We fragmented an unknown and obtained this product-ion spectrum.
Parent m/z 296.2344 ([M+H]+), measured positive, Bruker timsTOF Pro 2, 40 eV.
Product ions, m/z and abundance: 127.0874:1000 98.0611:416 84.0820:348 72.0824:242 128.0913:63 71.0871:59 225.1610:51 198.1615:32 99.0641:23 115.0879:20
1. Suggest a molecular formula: C16H29N3O2
2. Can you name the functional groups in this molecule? amide; urea; piperidine; pyrrolidine
3. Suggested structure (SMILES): CCC(CC)C(=O)N1CCC(NC(=O)N2CCCC2)CC1
